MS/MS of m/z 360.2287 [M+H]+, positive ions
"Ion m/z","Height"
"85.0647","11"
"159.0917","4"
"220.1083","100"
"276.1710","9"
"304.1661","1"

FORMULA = C20H29N3O3
SMILES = CC(Cc1cccc2c1cnn2C1CCCCO1)NC(=O)OC(C)(C)C
INSTRUMENT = Orbitrap ID-X
COLLISION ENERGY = NCE 20%
